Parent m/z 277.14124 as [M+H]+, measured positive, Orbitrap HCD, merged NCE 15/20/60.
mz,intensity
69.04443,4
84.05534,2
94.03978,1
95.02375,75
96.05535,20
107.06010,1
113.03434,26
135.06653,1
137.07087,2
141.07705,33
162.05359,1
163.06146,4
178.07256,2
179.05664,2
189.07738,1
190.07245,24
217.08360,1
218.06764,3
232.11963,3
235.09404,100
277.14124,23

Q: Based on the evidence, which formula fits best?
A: C12H16N6O2
Q: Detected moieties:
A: amide, pyrazole
Q: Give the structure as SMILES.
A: n1(C(C)C)nccc1C(=O)Nc1cnn(CC(N)=O)c1
